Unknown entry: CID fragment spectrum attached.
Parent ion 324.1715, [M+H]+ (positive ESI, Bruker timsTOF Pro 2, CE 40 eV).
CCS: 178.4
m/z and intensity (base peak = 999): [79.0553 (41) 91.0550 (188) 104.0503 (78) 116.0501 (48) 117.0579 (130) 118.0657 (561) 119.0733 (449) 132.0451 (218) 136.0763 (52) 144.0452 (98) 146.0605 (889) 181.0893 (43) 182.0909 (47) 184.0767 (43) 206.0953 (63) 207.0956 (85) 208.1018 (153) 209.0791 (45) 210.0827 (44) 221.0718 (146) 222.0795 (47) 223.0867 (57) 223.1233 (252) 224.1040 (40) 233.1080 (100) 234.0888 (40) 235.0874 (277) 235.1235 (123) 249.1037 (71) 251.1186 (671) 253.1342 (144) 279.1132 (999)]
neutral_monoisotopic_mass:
323.1634
Report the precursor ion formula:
C19H22N3O2+
Composition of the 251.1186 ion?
C16H15N2O+
Determine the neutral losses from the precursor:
C2H7N (dimethylamine or ethylamine) to 279.1132
What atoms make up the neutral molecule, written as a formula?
C19H21N3O2
DBE:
11
Which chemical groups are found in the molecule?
amide, benzene ring, pyridine
Structure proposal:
CCNC(=O)c1ccc(C)c(NC(=O)c2ccnc(C3CC3)c2)c1
